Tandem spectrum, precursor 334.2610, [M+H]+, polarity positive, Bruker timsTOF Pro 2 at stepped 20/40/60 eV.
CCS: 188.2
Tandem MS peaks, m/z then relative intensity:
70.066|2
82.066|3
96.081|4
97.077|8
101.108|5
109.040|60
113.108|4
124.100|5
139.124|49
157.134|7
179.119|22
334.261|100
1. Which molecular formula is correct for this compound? C18H31N5O
2. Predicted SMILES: CCC(CC)n1ncc(C(=O)N2CC(N3CCN(C)CC3)C2)c1C
3. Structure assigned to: 1-methyl-4-{1-[5-methyl-1-(pentan-3-yl)-1H-pyrazole-4-carbonyl]azetidin-3-yl}piperazine
